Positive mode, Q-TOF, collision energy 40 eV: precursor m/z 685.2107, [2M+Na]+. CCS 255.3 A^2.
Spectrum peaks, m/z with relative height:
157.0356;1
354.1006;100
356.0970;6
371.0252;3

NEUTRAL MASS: 331.1103
FORMULA: C15H17N5O2S
PRECURSOR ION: C30H34N10NaO4S2+
